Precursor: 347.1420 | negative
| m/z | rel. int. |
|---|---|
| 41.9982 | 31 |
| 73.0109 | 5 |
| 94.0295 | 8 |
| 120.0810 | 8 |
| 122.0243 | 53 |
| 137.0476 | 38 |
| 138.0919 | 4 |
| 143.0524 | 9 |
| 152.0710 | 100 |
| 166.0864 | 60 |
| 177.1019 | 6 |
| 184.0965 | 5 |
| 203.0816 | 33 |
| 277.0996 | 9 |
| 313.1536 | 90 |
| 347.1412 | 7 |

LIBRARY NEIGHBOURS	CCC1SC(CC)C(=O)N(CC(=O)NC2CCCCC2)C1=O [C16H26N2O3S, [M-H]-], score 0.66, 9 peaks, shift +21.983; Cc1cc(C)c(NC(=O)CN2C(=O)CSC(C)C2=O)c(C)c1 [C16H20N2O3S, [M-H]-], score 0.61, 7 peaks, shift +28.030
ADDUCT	[M-H]-
FORMULA	C18H24N2O3S
SMILES	CCC1SC(CC)C(=O)N(CC(=O)Nc2cccc(C)c2C)C1=O
INSTRUMENT	Orbitrap ID-X, MSn scans merged into one pseudo-MS2
COLLISION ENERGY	stepped or merged NCE 20/30/40/60
